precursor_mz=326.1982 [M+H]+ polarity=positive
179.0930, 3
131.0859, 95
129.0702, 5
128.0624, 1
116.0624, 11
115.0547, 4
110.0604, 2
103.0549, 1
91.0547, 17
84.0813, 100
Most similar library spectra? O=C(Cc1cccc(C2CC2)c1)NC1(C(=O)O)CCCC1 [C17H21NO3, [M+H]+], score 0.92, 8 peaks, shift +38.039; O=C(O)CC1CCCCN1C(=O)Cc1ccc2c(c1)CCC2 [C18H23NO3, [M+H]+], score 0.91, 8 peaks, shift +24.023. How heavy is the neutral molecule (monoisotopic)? 325.1903. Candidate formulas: C18H23N5O (+2.0 ppm), C14H28FNO6 (+2.6 ppm), C16H33Cl2NO (-9.2 ppm); 21 CHNOPSFCl formulas within 10 ppm. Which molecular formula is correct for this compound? C18H23N5O. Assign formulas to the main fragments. 131.0859 C10H11+, 129.0702 C10H9+, 116.0624 C9H8+, 91.0547 C7H7+, 84.0813 C5H10N+. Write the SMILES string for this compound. O=C(NCc1ccc(C2CC2)cc1)N1CCCC(n2cncn2)C1. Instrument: Bruker timsTOF Pro 2. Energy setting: 40 eV. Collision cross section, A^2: 170.7.
